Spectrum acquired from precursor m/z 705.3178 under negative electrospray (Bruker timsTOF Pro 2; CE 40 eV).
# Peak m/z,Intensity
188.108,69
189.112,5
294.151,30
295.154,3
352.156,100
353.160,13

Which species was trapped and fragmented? [2M-H]-
Chemical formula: C21H23NO4
What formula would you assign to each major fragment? 352.156 C21H22NO4-; 294.151 C19H20NO2-; 188.108 C12H14NO-
Give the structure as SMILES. Cc1ccccc1C1CC1C(=O)N(C)Cc1ccc(OCC(=O)O)cc1
